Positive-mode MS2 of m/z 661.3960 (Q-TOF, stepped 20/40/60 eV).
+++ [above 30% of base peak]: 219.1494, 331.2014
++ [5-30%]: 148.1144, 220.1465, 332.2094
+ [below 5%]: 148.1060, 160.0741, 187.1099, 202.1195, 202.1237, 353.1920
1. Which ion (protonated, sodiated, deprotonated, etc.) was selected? [2M+H]+
2. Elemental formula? C19H26N2O3
3. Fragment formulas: 331.2014 C19H27N2O3+; 219.1494 C13H19N2O+
4. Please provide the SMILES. N1(c2c(C)cc(C)cc2C)CCC(NC(=O)C2(O)CCCC2)C1=O
5. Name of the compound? 1-hydroxy-N-[2-oxo-1-(2,4,6-trimethylphenyl)pyrrolidin-3-yl]cyclopentane-1-carboxamide
